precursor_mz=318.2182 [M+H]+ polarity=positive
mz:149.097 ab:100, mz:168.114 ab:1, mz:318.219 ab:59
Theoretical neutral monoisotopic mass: 317.2103
Formulas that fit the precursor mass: C15H28FN3O3 (-1.7 ppm), C18H27N3O2 (+1.9 ppm), C13H25F2N7 (-9.5 ppm); 12 CHNOPSFCl formulas within 10 ppm
Molecular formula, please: C18H27N3O2
Label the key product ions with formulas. 149.097 C10H13O+
Q: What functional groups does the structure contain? methoxy, tertiary amine, urea, benzene ring, piperidine
Resolved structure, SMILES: c1c(CN2CCCC(N3CCNC3=O)C2)cc(C)c(OC)c1C
Name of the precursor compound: 1-{1-[(4-methoxy-3,5-dimethylphenyl)methyl]piperidin-3-yl}imidazolidin-2-one
Instrument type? Bruker timsTOF Pro 2
Collision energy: 20 eV
CCS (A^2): 178.1
